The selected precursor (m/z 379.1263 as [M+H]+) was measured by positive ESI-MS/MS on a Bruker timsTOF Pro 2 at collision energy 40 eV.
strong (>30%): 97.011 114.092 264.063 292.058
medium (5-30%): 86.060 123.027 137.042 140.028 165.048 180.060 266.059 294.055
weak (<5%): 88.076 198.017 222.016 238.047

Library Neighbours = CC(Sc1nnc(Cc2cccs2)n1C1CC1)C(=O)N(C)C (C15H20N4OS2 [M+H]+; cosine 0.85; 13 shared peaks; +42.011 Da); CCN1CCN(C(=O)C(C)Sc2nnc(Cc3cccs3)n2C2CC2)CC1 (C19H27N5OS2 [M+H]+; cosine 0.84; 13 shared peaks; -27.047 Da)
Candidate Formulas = C16H22Cl2F2N4 (+0.2 ppm), C17H22N4O2S2 (+1.6 ppm), C12H22F4N4OS2 (+5.0 ppm), C13H20ClFN6O4 (-7.5 ppm); 141 CHNOPSFCl formulas within 10 ppm
Formula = C17H22N4O2S2
Smiles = CC(Sc1nnc(Cc2cccs2)n1C1CC1)C(=O)N1CCOCC1
